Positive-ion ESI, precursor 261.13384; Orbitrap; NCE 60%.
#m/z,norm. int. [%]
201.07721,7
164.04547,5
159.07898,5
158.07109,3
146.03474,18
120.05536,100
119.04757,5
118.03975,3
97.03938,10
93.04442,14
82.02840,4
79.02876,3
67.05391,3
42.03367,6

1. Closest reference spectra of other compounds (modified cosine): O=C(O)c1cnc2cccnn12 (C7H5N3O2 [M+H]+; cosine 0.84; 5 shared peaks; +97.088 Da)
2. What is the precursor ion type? [M+H]+
3. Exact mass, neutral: 260.1273
4. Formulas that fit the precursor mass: C13H24OS2 (-1.1 ppm), C8H16F4N4O (+2.1 ppm), C13H16N4O2 (-2.9 ppm); 6 CHNOPSFCl formulas within 5 ppm
5. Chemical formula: C13H16N4O2
6. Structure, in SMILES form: COC1(CNC(=O)c2cnc3cccnn23)CCC1
